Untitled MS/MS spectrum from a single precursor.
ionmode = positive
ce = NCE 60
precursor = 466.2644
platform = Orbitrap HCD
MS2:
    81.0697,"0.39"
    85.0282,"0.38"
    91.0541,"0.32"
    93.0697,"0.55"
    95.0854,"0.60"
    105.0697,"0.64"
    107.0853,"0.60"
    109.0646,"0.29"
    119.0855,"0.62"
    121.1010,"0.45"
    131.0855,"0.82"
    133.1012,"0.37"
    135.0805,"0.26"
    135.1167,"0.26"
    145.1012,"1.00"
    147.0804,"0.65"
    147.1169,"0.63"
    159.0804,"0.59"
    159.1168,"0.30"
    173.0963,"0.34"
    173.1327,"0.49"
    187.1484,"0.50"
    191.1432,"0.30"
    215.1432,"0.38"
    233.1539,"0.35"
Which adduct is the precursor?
[M+NH4]+
What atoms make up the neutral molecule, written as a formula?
C21H36O10
Biosynthetic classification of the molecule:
Terpenoids / Sesquiterpenoids / Guaiane sesquiterpenoids
What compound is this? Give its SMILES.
CC(C)(OC1OC(CO)C(O)C(O)C1O)C1CCC(O)(CO)C2CC(=O)C(C)(O)C2C1
Name:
Atractyloside A
